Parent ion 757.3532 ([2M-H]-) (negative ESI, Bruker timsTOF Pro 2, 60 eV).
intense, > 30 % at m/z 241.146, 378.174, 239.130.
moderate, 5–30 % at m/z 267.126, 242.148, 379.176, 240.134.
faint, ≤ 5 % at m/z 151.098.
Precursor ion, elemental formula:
C42H43F2N10O2-
Best-fit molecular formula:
C21H22FN5O
double_bond_equivalents:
13
Which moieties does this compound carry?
amide; tertiary amine; benzene ring; piperidine; aryl fluoride
Proposed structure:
n1nc[nH]c1C1CCN(C(C(=O)Nc2ccc(F)cc2)c2ccccc2)CC1
So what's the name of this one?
N-(4-fluorophenyl)-2-phenyl-2-[4-(4H-1,2,4-triazol-3-yl)piperidin-1-yl]acetamide
